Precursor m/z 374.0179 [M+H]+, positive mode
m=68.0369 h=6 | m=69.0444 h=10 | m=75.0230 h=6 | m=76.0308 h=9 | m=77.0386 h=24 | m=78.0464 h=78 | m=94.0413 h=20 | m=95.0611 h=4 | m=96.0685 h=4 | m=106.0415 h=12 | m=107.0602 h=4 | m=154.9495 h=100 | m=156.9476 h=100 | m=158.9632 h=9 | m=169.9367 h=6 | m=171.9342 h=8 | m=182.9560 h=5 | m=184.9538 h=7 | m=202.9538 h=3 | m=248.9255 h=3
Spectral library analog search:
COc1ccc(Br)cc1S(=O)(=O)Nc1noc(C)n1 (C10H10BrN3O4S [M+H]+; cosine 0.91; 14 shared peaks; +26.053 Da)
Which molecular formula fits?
C13H16BrN3O3S
Top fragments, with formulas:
154.9495 C6H4Br+; 107.0602 C6H7N2+; 78.0464 C6H6+; 77.0386 C6H5+; 76.0308 C6H4+; 75.0230 C6H3+; 69.0444 C3H5N2+; 68.0369 C3H4N2+
Top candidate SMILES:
COc1ccc(Br)cc1S(=O)(=O)NCCCn1ccnc1
Instrument:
Bruker timsTOF Pro 2
Which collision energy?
60 eV
CCS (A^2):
176.1
